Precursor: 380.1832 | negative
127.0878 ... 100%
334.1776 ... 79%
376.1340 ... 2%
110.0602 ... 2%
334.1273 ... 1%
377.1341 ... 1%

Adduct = [M+HCOO]-
Formula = C17H25N3O4
Fragments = 334.1776 C17H24N3O4-; 127.0878 C6H11N2O-
Smiles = COc1ccc(CCNC(=O)N2CCCC(C(N)=O)C2)cc1OC
Instrument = Bruker timsTOF Pro 2
Collision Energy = 20 eV
Ccs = 188.3
